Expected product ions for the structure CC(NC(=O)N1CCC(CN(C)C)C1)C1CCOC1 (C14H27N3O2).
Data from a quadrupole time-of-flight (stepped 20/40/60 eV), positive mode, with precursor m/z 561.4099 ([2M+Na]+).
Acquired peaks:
dominant, above 30% of base peak: 292.200 [C14H27N3NaO2+]
intermediate, 5-30%: 151.122 [C9H15N2+]
minor, below 5%: 164.072 [C9H10NO2+], 164.068 [C7H11NNaO2+]
CCS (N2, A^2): 245.7
